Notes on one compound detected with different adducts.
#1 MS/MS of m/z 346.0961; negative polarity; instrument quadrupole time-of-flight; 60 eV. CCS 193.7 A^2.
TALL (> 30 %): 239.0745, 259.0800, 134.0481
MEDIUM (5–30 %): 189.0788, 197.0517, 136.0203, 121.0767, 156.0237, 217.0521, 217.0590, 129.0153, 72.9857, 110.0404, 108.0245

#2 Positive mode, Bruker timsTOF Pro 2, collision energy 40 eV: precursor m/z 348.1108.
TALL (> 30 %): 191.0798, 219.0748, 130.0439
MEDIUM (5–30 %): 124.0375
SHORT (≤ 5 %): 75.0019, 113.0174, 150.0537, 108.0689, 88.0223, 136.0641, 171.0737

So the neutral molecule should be 347.1034 from 346.0961 as [M-H]-, 347.1035 from 348.1108 as [M+H]+.
- Formula: C13H16F3N5OS
- What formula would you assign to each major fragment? from the [M+H]+ precursor, 219.0748 C9H10F3N2O+; 191.0798 C8H10F3N2+
- Molecular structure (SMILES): CCc1nnc(NC(=O)Cc2c(C)nn(CC(F)(F)F)c2C)s1
